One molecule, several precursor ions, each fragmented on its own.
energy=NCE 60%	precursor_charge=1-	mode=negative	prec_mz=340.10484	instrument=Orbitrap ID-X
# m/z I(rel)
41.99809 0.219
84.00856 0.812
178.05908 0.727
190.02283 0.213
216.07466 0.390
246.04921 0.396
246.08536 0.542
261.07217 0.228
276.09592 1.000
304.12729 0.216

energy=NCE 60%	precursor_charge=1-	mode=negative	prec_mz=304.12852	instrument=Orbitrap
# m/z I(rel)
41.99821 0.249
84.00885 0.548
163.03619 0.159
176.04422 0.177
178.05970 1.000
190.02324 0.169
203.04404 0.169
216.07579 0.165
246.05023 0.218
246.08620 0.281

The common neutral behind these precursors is 305.1354 from 340.10484 as [M+Cl]-, 305.1358 from 304.12852 as [M-H]-.
Elemental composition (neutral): C13H18F3N3O2
Fragmentation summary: from the [M+Cl]- precursor, 276.09592 C11H13F3N3O2-; 246.04921 C9H7F3N3O2-; 216.07466 C9H9F3N3-; 178.05908 C6H7F3N3-; 41.99809 CNO-
Give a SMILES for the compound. COCC1(C(=O)Nc2c(C)c(C(F)(F)F)nn2C)CCC1
